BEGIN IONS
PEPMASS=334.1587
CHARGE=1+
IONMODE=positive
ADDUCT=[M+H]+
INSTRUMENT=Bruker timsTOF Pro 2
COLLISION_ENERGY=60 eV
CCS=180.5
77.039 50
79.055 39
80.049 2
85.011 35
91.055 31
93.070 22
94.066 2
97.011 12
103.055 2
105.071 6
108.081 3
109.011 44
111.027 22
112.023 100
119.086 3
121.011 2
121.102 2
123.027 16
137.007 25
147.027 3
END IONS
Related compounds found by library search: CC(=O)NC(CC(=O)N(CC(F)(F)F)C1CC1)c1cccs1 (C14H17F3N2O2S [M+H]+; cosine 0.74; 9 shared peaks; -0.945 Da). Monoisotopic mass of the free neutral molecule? 333.1511. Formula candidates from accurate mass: C8H25FN7O2PS (+0.6 ppm), C17H23N3O2S (+1.0 ppm), C16H28ClNO2S (-4.5 ppm), C11H26Cl2FN5O (+4.7 ppm); 46 CHNOPSFCl formulas within 10 ppm. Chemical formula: C17H23N3O2S. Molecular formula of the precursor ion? C17H24N3O2S+. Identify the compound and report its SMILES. NC(=O)NC(CC(=O)N1CC2(CCC2)C1C1CC1)c1cccs1.
